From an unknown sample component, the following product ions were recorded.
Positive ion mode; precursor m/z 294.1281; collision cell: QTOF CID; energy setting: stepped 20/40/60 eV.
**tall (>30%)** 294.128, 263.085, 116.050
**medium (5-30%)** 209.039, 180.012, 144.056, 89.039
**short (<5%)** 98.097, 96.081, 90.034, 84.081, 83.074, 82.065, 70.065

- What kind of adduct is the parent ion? [M+H]+
- Any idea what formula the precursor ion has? C14H20N3O2S+
- What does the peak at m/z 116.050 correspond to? C8H6N+
- NEUTRAL_LOSSES: CH5N (methylamine) to 263.085
- Formula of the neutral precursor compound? C14H19N3O2S
- Ring/double-bond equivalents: 7
- Annotation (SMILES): CNCC1CCCN1S(=O)(=O)c1ccc(C#N)cc1C
